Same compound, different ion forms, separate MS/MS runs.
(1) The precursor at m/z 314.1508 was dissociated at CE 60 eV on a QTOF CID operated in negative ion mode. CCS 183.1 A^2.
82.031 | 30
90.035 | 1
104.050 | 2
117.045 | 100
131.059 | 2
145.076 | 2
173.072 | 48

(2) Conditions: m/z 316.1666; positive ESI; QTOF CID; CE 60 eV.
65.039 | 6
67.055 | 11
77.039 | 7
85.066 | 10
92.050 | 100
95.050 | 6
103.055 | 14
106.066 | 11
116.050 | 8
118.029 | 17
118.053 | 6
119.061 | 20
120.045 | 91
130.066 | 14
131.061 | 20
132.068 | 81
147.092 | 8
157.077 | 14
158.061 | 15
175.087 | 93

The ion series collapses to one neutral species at 315.1581 from 314.1508 as [M-H]-; 315.1593 from 316.1666 as [M+H]+.
Composition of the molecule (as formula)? C17H21N3O3. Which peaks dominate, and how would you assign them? from the [M+H]+ precursor, 175.087 C10H11N2O+, 132.068 C8H8N2+, 120.045 C7H6NO+, 119.061 C7H7N2+, 92.050 C6H6N+. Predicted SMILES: Cc1cnc(-c2cccc(NC(=O)C3(CN)CCCOC3)c2)o1. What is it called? 3-(aminomethyl)-N-[3-(5-methyl-1,3-oxazol-2-yl)phenyl]oxane-3-carboxamide.
